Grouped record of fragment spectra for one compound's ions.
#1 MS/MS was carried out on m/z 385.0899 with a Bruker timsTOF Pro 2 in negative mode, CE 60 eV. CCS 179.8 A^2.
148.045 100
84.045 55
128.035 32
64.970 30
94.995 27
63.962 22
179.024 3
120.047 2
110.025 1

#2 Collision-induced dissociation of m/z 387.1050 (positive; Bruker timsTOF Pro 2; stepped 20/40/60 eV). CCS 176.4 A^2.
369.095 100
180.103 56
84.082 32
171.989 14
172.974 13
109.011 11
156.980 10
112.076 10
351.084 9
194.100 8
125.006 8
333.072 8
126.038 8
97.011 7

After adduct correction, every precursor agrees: 386.0972 from 385.0899 as [M-H]-, 386.0977 from 387.1050 as [M+H]+.
What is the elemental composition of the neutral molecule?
C16H22N2O5S2
Peak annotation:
from the [M-H]- precursor, 148.045 C5H10NO2S-; 128.035 C5H6NO3-; 94.995 C5H3S-; 84.045 C4H6NO-; 64.970 HO2S-
SMILES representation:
O=C(O)C1CC1C(=O)NCCc1ccc(S(=O)(=O)N2CCCCC2)s1
